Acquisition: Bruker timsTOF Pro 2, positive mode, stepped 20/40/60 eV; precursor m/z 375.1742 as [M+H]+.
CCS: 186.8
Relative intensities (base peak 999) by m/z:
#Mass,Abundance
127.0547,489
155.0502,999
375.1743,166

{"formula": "C20H26N2O3S", "smiles": "CC(C)S(=O)(=O)NCC1CCCN(C(=O)c2cccc3ccccc23)C1"}
